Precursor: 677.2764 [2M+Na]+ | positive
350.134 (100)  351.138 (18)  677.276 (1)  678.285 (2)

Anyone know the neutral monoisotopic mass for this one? 327.1444. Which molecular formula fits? C15H17N7O2. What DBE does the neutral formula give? 11. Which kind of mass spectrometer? Bruker timsTOF Pro 2. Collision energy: 20 eV. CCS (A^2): 291.8.
